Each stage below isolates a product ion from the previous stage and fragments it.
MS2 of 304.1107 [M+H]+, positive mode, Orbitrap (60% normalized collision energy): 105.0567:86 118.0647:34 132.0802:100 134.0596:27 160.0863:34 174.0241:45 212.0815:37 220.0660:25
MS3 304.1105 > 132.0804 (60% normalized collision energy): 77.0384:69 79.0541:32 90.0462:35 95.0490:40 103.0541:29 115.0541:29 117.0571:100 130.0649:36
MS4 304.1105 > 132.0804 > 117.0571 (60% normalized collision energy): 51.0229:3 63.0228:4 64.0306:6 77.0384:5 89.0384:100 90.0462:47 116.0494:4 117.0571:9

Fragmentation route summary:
C15H18N3O2S+ -(C6H8N2O2S)-> C9H10N+ -(CH3)-> C8H7N+
1. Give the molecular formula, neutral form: C15H17N3O2S
2. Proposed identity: 4-(4-{[2-(methylsulfanyl)-4-pyrimidinyl]oxy}phenyl)morpholine
3. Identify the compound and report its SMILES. CSc1nccc(Oc2ccc(N3CCOCC3)cc2)n1
